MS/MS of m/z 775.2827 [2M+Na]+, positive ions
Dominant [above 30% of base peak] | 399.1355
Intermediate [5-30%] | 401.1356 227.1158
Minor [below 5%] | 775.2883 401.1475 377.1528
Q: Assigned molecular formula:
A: C19H24N2O4S
Q: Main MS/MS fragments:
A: 227.1158 C12H16N2NaO+
Q: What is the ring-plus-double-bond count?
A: 9
Q: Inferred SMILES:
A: O=C(CC1(C(=O)O)CCSC1)Nc1ccc(C(=O)NC2CCCC2)cc1
Q: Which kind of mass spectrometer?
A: Bruker timsTOF Pro 2
Q: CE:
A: 20/40/60 eV combined
Q: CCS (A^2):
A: 286.0
